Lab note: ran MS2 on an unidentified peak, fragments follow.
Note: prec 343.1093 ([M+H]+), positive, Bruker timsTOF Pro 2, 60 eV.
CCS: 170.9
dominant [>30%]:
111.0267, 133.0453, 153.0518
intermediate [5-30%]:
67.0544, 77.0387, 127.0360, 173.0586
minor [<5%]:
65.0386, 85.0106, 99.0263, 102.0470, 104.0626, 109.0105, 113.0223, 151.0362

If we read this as [M+H]+, the neutral should be 343.1093 - 1.0073 = 342.1020 Da.
Tolerance 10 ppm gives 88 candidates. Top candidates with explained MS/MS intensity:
C11H15FN8O2S -0.7 ppm, 100%
C9H17F2N6O4P +1.0 ppm, 100%
C16H17F3N2OS +1.9 ppm, 100%
C15H16F2N2O5 -2.1 ppm, 100%
C16H20F2N2S2 -4.6 ppm, 100%
Explained-intensity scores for C16H17F3N2OS and C15H16F2N2O5 are indistinguishable; the molecular formula is C16H17F3N2OS (+1.9 ppm, RDBE 8).
Main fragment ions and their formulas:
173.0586 C9H8F3+, loss of C7H10N2OS
133.0453 C9H6F+, loss of C7H12F2N2OS
111.0267 C6H7S+, loss of C10H11F3N2O
99.0263 C5H7S+, loss of C11H11F3N2O
77.0387 C6H5+, loss of C10H13F3N2OS; phenyl
Structure: C(Cc1cccs1)NC(=O)NC(C)c1cccc(C(F)(F)F)c1 (C16H17F3N2OS).
